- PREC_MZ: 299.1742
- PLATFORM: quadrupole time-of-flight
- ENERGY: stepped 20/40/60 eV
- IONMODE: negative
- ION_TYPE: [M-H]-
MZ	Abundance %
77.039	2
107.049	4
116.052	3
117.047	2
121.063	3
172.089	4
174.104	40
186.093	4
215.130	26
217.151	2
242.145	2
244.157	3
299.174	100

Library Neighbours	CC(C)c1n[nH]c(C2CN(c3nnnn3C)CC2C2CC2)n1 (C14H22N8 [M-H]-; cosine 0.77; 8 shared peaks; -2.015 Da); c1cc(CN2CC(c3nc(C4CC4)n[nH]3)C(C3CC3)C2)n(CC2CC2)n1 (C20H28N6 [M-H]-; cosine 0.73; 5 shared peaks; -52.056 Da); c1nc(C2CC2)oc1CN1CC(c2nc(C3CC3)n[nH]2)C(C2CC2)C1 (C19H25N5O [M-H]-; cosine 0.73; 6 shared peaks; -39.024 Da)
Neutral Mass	300.1811
Formula	C14H20N8
Smiles	Cn1nnnc1N1CC(c2nc(C3CC3)n[nH]2)C(C2CC2)C1
Name	5-[(3R,4R)-3-cyclopropyl-4-(3-cyclopropyl-1H-1,2,4-triazol-5-yl)pyrrolidin-1-yl]-1-methyl-1H-1,2,3,4-tetrazole
